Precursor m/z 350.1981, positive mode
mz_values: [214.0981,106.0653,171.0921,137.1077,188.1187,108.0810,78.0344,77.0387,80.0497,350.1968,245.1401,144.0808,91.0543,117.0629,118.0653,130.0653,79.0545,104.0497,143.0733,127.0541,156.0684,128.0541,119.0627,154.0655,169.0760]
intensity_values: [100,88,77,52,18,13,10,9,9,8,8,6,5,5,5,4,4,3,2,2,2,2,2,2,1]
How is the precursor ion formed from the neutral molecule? [M+H]+. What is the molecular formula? C20H23N5O. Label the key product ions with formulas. 214.0981 C12H12N3O+, 188.1187 C11H14N3+, 171.0921 C11H11N2+, 137.1077 C8H13N2+, 106.0653 C7H8N+. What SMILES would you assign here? c1ccc(-n2ccc(CCNC(=O)N(C)C(C)c3cccnc3)n2)cc1. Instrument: Bruker timsTOF Pro 2. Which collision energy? stepped 20/40/60 eV. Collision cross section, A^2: 181.2.
